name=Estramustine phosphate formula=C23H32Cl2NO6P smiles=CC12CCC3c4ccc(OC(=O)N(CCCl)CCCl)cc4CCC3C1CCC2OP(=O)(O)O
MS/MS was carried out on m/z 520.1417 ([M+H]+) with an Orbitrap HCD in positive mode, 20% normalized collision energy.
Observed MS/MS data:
Mass  Abundance  ion
135.1172  39  C10H15+
167.9985  100  C5H8Cl2NO+
300.0568  26
314.0714  11  C15H18Cl2NO2+
326.0727  23
389.0851  16
422.1671  44
